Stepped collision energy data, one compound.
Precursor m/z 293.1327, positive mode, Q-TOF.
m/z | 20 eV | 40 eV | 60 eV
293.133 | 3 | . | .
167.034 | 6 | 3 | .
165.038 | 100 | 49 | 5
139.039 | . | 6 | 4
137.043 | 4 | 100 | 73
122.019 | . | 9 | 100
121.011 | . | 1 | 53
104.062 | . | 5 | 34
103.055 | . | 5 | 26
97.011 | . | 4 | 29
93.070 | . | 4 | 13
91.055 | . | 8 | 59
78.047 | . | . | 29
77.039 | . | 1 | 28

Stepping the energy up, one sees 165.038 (C9H9OS+) lose its lead to 122.019 (C7H6S+).
- In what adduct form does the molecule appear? [M+H]+
- Assign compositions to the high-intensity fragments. 165.038 C9H9OS+; 137.043 C8H9S+; 122.019 C7H6S+; 121.011 C7H5S+; 103.055 C8H7+; 93.070 C7H9+; 91.055 C7H7+; 77.039 C6H5+
- Chemical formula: C15H20N2O2S
- SMILES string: CSc1ccc(C)c(C(=O)N2CCN(C(C)=O)CC2)c1
